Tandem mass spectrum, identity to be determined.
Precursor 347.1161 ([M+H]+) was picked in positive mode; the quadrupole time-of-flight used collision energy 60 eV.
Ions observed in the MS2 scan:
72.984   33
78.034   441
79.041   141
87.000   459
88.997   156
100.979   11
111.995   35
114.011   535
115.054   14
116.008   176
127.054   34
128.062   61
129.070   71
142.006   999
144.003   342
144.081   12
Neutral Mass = 346.1084
Precursor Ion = C18H20ClN2O3+
Formula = C18H19ClN2O3
Groups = ester; amide; methoxy; benzene ring; pyrrolidine; aryl chloride
Smiles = COC(=O)C1CN(C(=O)c2cc(Cl)cn2C)CC1c1ccccc1
Name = rac-methyl (3R,4R)-1-(4-chloro-1-methyl-1H-pyrrole-2-carbonyl)-4-phenylpyrrolidine-3-carboxylate
